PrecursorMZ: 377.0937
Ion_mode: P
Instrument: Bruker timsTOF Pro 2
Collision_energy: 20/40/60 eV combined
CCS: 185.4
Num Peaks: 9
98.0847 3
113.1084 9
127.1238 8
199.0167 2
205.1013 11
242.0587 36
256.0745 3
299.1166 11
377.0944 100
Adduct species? [M+H]+
Provide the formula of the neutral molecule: C15H21ClN2O5S
What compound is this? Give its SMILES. CC1CN(CCOc2ccc(C(=O)O)cc2Cl)CCN1S(C)(=O)=O
